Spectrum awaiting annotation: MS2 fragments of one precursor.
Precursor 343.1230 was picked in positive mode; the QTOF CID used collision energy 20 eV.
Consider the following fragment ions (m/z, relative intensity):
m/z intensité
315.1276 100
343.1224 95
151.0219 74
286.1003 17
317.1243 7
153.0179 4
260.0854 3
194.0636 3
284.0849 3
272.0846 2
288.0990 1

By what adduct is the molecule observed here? [M+H]+
Monoisotopic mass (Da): 342.1150
Report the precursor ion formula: C17H19N4O2S+
Based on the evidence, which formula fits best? C17H18N4O2S
Sum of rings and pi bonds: 11
Translate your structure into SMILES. CSc1ccccc1C(=O)Nc1ccc(N2CCNC(=O)C2)nc1
State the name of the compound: 2-(methylsulfanyl)-N-[6-(3-oxopiperazin-1-yl)pyridin-3-yl]benzamide
